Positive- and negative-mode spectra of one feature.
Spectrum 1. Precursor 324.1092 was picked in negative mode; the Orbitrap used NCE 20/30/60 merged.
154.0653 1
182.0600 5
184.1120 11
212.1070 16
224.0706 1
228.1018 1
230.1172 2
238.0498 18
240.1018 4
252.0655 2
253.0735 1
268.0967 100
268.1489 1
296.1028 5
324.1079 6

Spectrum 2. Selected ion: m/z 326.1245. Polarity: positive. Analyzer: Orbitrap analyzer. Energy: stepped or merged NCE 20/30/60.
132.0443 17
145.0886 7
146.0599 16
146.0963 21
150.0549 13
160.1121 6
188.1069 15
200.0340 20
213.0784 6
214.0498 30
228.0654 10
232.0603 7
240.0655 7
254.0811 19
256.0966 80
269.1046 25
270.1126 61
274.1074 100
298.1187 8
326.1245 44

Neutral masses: 325.1165 from 324.1092 as [M-H]-; 325.1172 from 326.1245 as [M+H]+.
Q: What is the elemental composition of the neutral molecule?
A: C16H15N5O3
Q: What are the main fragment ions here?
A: from the [M+H]+ precursor, 274.1074 C16H12N5+; 256.0966 C15H14NO3+; 254.0811 C15H12NO3+; 214.0498 C12H8NO3+; 132.0443 C8H6NO+
Q: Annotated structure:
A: CC1n2c(=O)c(C(=O)c3nn[nH]n3)c(O)c3cccc(c32)C1(C)C
